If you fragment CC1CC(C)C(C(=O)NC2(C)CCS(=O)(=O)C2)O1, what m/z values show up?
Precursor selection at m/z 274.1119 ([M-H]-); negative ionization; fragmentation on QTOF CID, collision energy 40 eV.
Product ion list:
* 63.9624,294 O2S-
* 72.0093,61 C2H2NO2-
* 73.0122,35 C3H5S-
* 78.9862,999 CH3O2S-
* 131.0174,70 C5H7O2S-
* 140.0687,28
* 142.0862,179 C7H12NO2-
